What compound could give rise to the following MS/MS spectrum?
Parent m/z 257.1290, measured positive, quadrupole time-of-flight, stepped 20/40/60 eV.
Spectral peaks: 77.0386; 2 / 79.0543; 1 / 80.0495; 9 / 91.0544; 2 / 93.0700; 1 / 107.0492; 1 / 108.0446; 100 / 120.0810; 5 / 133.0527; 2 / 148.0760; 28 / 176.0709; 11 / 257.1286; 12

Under [M+H]+, neutral M equals 257.1290 - 1.0073 = 256.1217 Da.
10 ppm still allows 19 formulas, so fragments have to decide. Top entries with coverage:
C7H18ClFN6O +1.0 ppm, 21%
C6H18FN6O2P +1.7 ppm, 31%
C15H16N2O2 +2.1 ppm, 100%
C12H17FN2O3 -2.3 ppm, 93%
C8H13FN8O +8.2 ppm, 93%
Assigned: C15H16N2O2; ppm error +2.1; rings + double bonds 9.
Candidate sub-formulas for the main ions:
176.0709 C10H10NO2+, loss of C5H7N
148.0760 C9H10NO+, loss of C6H7NO
120.0810 C8H10N+, loss of C7H7NO2
108.0446 C6H6NO+, loss of C9H11NO
80.0495 C5H6N+, loss of C10H11NO2
Here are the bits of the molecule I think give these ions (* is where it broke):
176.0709 *C(=O)N1CCOc2cc(C)ccc21
148.0760 *N1CCOc2cc(C)ccc21
108.0446 *C(=O)c1ccn(C)c1
80.0495 *c1ccn(C)c1
The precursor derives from 7-methyl-4-(1-methyl-1H-pyrrole-3-carbonyl)-3,4-dihydro-2H-1,4-benzoxazine (C15H16N2O2), SMILES c1cc(C)cc2c1N(C(=O)c1ccn(C)c1)CCO2.
